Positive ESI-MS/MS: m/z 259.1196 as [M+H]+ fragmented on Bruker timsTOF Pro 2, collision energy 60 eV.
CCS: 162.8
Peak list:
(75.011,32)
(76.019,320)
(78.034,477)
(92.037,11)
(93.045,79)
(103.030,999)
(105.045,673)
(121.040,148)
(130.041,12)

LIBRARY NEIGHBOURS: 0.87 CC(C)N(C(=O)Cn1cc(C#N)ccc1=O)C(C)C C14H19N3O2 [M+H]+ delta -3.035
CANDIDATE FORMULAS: C10H15FN4O3 (-1.9 ppm), C13H14N4O2 (+2.5 ppm), C12H18O6 (+7.7 ppm), C8H20FN2O4P (-8.3 ppm); 16 CHNOPSFCl formulas within 10 ppm
FORMULA: C13H14N4O2
PRECURSOR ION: C13H15N4O2+
FRAGMENTS: 121.040 C6H5N2O+, 105.045 C6H5N2+, 103.030 C6H3N2+, 78.034 C5H4N+, 76.019 C5H2N+
SMILES: CC(C)(C)c1nc(Cn2cc(C#N)ccc2=O)no1
